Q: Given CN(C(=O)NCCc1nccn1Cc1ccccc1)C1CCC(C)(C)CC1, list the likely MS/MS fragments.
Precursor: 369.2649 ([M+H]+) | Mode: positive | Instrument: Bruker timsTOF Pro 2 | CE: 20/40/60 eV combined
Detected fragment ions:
228.115 100 C13H14N3O+
91.055 41 C7H7+
369.266 6 C22H33N4O+
142.160 3 C9H20N+
CCS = 202.2
